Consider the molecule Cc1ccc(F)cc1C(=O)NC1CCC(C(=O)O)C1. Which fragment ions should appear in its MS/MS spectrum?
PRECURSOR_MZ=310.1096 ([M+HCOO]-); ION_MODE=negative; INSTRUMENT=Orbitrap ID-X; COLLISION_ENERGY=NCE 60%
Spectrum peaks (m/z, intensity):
41.9981 100; 44.9977 7; 89.0391 6; 109.0454 25; 111.0447 4; 152.0510 13
